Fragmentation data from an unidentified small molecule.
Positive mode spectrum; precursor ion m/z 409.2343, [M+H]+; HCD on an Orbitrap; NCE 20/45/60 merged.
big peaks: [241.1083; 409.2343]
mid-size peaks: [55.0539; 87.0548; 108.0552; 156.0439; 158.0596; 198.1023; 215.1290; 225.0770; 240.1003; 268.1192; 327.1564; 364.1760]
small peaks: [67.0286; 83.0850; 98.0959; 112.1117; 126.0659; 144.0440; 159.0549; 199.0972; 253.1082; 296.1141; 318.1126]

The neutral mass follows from [M+H]+ as 409.2343 - 1.0073 = 408.2270 Da.
Only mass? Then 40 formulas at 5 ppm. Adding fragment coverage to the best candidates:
C22H36N2OS2 +0.3 ppm, 80%
C22H28N6O2 -0.9 ppm, 99%
C17H29ClN10 +1.2 ppm, 86%
The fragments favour C22H28N6O2 (-0.9 ppm; RDBE 12).
My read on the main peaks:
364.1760 C20H22N5O2+, loss of C2H7N
327.1564 C16H19N6O2+, loss of C6H10
268.1192 C14H14N5O+, loss of C8H15NO
225.0770 C12H9N4O+, loss of C10H20N2O
55.0539 C4H7+, loss of C18H22N6O2
Suggested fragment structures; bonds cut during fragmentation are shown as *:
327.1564 *N(C)C(=O)Cn1nc2cc(C)nc(Nc3ccccc3C)n2c1=O
268.1192 *Cn1nc2cc(C)nc(Nc3ccccc3C)n2c1=O
Confirmed: Cc1cc2nn(CC(=O)N(C)C3CCCCC3)c(=O)n2c(Nc2ccccc2C)n1 (C22H28N6O2).
